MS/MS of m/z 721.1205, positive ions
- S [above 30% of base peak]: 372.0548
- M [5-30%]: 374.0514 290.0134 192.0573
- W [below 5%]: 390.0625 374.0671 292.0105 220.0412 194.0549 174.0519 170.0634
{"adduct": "[2M+Na]+", "neutral_mass": "349.0652", "formula": "C16H16ClN3O2S", "smiles": "O=C(C1CCC1)N1CSCC1c1nc(-c2cccc(Cl)c2)no1", "instrument": "Bruker timsTOF Pro 2", "collision_energy": "60 eV", "ccs": "245.3"}
